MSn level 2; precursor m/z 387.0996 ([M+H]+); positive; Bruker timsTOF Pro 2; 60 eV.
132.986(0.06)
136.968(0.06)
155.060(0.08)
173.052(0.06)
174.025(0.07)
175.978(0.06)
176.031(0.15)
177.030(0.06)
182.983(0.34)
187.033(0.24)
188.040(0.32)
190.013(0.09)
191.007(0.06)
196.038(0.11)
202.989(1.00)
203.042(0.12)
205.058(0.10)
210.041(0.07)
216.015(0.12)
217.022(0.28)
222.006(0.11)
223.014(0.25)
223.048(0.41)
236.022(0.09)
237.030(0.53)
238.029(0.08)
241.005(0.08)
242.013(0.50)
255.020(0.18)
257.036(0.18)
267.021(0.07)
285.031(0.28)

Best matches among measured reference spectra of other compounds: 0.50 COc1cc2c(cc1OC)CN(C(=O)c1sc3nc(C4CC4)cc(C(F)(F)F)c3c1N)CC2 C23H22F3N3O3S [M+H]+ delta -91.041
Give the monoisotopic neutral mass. 386.0912
Which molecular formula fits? C17H17F3N2O3S
Product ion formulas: 285.031 C12H8F3N2OS+; 223.048 C11H6F3N2+; 203.042 C11H5F2N2+; 202.989 C7H2F3N2S+; 182.983 C7HF2N2S+
What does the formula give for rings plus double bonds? 9
Which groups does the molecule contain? alcohol, nitrile, thioether, pyridine, furan, trifluoromethyl
Assigned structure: Cc1ccc(-c2cc(C(F)(F)F)c(C#N)c(SCC(C)(CO)CO)n2)o1
